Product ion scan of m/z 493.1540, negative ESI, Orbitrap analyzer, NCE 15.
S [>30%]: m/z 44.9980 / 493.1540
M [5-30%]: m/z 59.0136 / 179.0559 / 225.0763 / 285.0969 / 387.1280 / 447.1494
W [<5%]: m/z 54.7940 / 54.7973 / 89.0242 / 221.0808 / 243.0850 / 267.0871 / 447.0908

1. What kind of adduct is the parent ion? [M+HCOO]-
2. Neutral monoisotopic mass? 448.1581
3. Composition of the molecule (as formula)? C19H28O12
4. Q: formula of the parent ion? C20H29O14-
5. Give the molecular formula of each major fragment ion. 447.1494 C19H27O12-; 387.1280 C17H23O10-; 285.0969 C13H17O7-; 225.0763 C11H13O5-; 179.0559 C6H11O6-; 59.0136 C2H3O2-; 44.9980 CHO2-
6. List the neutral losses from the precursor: CH2O2 (formic acid from the adduct) to 447.1494
7. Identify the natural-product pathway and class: Terpenoids; Monoterpenoids
8. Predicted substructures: ester, alcohol, methoxy, glycoside
9. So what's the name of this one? 8-O-Acetyl shanzhiside methyl ester
10. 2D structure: COC(=O)C1=COC(OC2OC(CO)C(O)C(O)C2O)C2C1C(O)CC2(C)OC(C)=O
11. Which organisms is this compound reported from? Barleria lupulina, Barleria prionitis, Phlomoides rotata and 7 more
